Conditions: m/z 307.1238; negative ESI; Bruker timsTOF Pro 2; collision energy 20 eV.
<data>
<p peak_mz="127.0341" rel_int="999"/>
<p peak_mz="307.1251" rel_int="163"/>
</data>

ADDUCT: [M-H]-
CANDIDATE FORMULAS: C14H20N4O2S (+1.2 ppm), C12H22FN2O4P (+3.1 ppm), C16H21ClN2O2 (+6.2 ppm), C15H21N2O3P (+6.8 ppm), C10H16N10S (+9.9 ppm); 35 CHNOPSFCl formulas within 10 ppm
FORMULA: C14H20N4O2S
PRECURSOR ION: C14H19N4O2S-
SMILES: Cc1nc(NC(=O)NCC2CC(=O)N(C3CC3)C2)sc1C
